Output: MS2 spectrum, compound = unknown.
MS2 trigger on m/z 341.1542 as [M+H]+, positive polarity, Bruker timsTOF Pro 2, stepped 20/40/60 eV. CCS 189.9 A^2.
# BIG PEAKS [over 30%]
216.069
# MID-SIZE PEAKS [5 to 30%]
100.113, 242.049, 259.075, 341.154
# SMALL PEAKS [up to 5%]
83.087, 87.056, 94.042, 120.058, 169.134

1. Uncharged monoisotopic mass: 340.1457
2. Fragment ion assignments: 259.075 C10H15N2O4S+; 242.049 C10H12NO4S+; 216.069 C9H14NO3S+
3. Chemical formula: C16H24N2O4S
4. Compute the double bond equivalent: 6
5. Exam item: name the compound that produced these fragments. 1-cyclohexyl-3-[2-(4-methanesulfonylphenoxy)ethyl]urea
6. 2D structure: CS(=O)(=O)c1ccc(OCCNC(=O)NC2CCCCC2)cc1
